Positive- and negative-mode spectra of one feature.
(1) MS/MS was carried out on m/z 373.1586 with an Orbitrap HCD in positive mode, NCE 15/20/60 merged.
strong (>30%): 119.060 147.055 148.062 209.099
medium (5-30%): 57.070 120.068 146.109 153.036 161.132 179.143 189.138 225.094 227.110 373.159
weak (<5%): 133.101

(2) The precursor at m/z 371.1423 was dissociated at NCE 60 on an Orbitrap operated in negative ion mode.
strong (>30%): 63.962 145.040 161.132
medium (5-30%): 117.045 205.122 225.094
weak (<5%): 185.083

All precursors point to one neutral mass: 372.1513 from 373.1586 as [M+H]+; 372.1496 from 371.1423 as [M-H]-.
Question: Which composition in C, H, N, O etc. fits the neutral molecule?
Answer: C20H24N2O3S
Question: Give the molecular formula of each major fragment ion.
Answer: from the [M+H]+ precursor, 209.099 C12H17OS+; 148.062 C8H8N2O+; 147.055 C8H7N2O+; 120.068 C7H8N2+; 119.060 C7H7N2+
Question: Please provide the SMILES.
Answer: Cc1cc(C(C)(C)C)cc(C)c1S(=O)(=O)N1CC(=O)Nc2ccccc21
Question: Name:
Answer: 4-(4-tert-butyl-2,6-dimethylphenyl)sulfonyl-1,3-dihydroquinoxalin-2-one
